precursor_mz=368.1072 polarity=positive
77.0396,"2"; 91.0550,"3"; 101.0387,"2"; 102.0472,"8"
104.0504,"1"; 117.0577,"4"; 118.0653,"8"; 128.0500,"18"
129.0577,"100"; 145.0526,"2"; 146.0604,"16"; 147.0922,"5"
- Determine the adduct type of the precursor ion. [M+H]+
- What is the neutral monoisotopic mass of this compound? 367.0991
- Deduce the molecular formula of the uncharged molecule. C19H17N3O3S
- Which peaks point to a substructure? 91.0550 = benzyl/tropylium
- Degrees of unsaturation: 13
- Structure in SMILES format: O=C1NCCN(S(=O)(=O)c2cccc3cnccc23)C1c1ccccc1
- Which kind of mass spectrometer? Bruker timsTOF Pro 2
- Collision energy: 60 eV
- Collision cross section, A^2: 182.7
